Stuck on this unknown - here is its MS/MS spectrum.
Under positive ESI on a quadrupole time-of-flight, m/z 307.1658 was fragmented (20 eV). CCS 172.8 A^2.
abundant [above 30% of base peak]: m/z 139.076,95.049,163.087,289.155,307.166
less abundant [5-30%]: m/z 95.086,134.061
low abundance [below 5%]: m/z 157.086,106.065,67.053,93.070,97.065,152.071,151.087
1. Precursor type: [M+H]+
2. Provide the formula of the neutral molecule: C16H22N2O4
3. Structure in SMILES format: CCc1cccnc1C(=O)NCC(C(=O)O)C1CCOCC1
